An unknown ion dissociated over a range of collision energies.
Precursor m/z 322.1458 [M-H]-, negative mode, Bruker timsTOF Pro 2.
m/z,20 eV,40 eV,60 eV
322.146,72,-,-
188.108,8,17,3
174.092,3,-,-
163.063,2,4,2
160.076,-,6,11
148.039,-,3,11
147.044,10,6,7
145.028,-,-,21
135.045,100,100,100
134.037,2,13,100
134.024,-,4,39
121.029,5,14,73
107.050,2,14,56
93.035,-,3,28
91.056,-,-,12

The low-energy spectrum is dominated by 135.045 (C8H7O2-), the high-energy spectrum by 134.037 (C8H6O2-).
Q: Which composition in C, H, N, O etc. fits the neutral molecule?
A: C20H21NO3
Q: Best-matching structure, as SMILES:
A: O=C(N1CCOc2ccc(O)cc2C1)C1(c2ccccc2)CCC1
Q: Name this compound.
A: 4-(1-phenylcyclobutanecarbonyl)-2,3,4,5-tetrahydro-1,4-benzoxazepin-7-ol
